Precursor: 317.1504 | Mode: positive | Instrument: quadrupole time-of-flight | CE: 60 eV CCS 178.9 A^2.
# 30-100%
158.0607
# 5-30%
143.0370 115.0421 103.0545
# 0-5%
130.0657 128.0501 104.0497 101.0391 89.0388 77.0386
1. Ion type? [M+H]+
2. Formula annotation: C17H20N2O4
3. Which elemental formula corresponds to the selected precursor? C17H21N2O4+
4. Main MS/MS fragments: 158.0607 C10H8NO+, 143.0370 C9H5NO+, 115.0421 C8H5N+
5. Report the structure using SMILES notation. COC(=O)C(NC(=O)c1ccc2cc(OC)ccc2n1)C(C)C
